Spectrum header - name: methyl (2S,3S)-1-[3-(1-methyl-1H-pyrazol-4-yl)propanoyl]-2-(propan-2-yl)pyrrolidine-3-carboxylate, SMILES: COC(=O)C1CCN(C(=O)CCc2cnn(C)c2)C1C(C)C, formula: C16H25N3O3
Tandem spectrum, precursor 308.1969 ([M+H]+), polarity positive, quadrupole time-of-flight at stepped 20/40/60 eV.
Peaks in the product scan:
* 86.060 | 4 <C4H8NO+>
* 95.061 | 51 <C5H7N2+>
* 101.060 | 11 <C5H9O2+>
* 137.072 | 7 <C7H9N2O+>
* 140.108 | 18 <C8H14NO+>
* 172.134 | 100 <C9H18NO2+>
* 276.171 | 4 <C15H22N3O2+>
* 308.197 | 54 <C16H26N3O3+>
